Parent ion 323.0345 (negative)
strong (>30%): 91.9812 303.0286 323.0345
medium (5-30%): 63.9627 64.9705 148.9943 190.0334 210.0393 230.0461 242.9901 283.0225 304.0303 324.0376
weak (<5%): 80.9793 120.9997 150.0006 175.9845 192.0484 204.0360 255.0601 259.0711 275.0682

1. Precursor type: [M-H]-
2. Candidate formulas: C11H14F2N2O3S2 (+1.2 ppm), C22H9FS (+2.7 ppm), C12H17ClO6S (-5.1 ppm); 109 CHNOPSFCl formulas within 10 ppm
3. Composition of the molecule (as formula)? C11H14F2N2O3S2
4. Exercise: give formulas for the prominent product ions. 303.0286 C11H12FN2O3S2-, 283.0225 C11H11N2O3S2-, 242.9901 C8H7N2O3S2-, 230.0461 C10H10F2NOS-, 210.0393 C10H9FNOS-, 91.9812 CH2NO2S-, 64.9705 HO2S-, 63.9627 O2S-
5. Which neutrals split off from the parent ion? FH (hydrogen fluoride) to 303.0286
6. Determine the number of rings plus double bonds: 5
7. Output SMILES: CNS(=O)(=O)c1csc(C(=O)N(CC(F)F)C2CC2)c1
8. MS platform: Bruker timsTOF Pro 2
9. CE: 20/40/60 eV combined
10. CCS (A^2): 169.5
